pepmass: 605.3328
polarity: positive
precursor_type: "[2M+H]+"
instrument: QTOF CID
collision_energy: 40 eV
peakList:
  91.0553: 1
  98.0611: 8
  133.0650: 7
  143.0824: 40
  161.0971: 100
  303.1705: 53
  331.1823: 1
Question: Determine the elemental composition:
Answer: C17H22N2O3
Question: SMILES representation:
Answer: COc1cccc(C2(NC(=O)C3CCC(=O)N3C)CCC2)c1
